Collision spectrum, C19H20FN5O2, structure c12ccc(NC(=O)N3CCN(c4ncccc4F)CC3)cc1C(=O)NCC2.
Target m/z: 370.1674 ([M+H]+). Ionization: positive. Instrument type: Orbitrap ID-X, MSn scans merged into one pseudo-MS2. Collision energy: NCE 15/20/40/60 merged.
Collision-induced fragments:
ABUNDANT (> 30 %) | 139.067 [C7H8FN2+]	182.109 [C9H13FN3+]
LESS ABUNDANT (5–30 %) | 44.049 [C2H6N+]	76.018 [C5H2N+]	96.024 [C5H3FN+]	112.056	113.051 [C5H6FN2+]	114.035	119.060 [C7H7N2+]	165.082 [C9H10FN2+]	166.078 [C8H9FN3+]	208.088 [C10H11FN3O+]	370.167 [C19H21FN5O2+]
LOW ABUNDANCE (≤ 5 %) | 70.029 [C3H4NO+]	70.065 [C4H8N+]	98.040 [C5H5FN+]
